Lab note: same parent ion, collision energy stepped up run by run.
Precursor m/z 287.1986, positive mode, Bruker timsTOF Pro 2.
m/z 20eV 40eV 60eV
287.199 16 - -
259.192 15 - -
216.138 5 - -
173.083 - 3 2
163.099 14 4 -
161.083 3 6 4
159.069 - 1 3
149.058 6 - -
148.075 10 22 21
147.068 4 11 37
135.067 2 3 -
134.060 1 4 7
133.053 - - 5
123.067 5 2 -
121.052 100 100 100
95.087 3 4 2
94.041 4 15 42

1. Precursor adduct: [M+H]+
2. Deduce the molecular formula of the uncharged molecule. C15H22N6
3. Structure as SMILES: CC(C)C1N(c2nccn3nnnc23)CC12CCCCC2
